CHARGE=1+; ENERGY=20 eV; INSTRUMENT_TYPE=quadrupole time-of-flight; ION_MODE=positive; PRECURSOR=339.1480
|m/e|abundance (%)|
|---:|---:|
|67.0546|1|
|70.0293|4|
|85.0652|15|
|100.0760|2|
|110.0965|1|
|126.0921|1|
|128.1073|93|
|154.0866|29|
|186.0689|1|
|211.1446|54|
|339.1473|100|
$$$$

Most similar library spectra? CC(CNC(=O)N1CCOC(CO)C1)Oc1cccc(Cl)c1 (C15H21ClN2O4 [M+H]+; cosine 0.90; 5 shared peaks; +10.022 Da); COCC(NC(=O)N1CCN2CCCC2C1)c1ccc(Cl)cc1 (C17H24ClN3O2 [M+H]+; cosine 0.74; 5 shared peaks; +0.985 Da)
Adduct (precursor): [M+H]+
Formula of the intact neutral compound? C17H23ClN2O3
Write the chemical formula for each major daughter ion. 211.1446 C11H19N2O2+, 154.0866 C8H12NO2+, 128.1073 C7H14NO+
Which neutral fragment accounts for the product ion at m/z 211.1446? C6H5ClO
Which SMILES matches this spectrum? CC(CNC(=O)N1CCOC2(CCC2)C1)Oc1ccc(Cl)cc1
